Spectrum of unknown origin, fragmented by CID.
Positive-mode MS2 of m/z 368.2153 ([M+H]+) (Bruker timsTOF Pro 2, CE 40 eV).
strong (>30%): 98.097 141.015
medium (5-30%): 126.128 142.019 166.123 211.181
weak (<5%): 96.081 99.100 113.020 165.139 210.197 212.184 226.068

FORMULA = C19H27F2N3O2
SMILES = CN(C)CC1CCN(C(=O)CCCNC(=O)c2ccc(F)cc2F)CC1
